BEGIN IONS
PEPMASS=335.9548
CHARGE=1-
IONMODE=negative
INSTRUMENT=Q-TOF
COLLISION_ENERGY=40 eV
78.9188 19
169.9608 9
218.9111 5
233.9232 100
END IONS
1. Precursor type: [M-H]-
2. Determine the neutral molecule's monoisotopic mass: 336.9620
3. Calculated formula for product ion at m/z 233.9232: C6H5BrNO2S-
4. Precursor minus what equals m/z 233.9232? C4H6O3
5. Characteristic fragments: 78.9188 = bromide
6. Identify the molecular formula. C10H12BrNO5S
7. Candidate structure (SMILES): CC(O)(CNS(=O)(=O)c1ccc(Br)cc1)C(=O)O
